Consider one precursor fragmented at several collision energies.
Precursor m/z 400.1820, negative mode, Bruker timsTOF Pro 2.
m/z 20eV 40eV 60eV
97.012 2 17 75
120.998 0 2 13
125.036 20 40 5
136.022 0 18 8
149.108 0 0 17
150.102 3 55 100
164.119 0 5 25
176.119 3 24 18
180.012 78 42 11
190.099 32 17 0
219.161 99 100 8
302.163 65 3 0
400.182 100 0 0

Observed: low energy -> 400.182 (C20H26N5O2S-) base peak; high energy -> 150.102 (C8H12N3-) base peak.
adduct	[M-H]-
formula	C20H27N5O2S
smiles	Cc1cc(N2CCN(C(=O)CNC(=O)c3ccc(C)s3)CC2)nc(C(C)C)n1
